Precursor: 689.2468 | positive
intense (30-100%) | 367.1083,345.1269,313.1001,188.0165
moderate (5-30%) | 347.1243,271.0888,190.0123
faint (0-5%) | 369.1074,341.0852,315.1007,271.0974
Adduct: [2M+H]+
Formula: C18H20N2O3S
Groups: ester; amide; methoxy; benzene ring; piperidine; thiazole
Smiles: COC(=O)CC1CCCCN1C(=O)c1ccc(-c2cscn2)cc1
Instrument: Bruker timsTOF Pro 2
Collision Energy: 40 eV
Ccs: 260.5
